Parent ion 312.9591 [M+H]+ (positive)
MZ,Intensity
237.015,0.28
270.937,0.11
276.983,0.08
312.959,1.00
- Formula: C8H4ClF3N4S2
- Fragment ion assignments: 276.983 C8H4F3N4S2+
- What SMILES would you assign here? S(c1nnc(N)s1)c1ncc(C(F)(F)F)cc1Cl
- Which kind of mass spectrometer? Orbitrap ID-X
- Which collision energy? 20% (normalized)
